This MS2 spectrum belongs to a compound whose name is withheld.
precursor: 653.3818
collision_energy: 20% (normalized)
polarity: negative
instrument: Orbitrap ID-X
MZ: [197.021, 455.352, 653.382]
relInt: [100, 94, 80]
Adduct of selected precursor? [M+Cl]-. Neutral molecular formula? C36H58O8. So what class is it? Lipids and lipid-like molecules > Prenol lipids. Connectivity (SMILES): CC1(C)CCC2(C(=O)OC3OC(CO)C(O)C(O)C3O)CCC3(C)C(=CCC4C5(C)CCC(O)C(C)(C)C5CCC43C)C2C1.
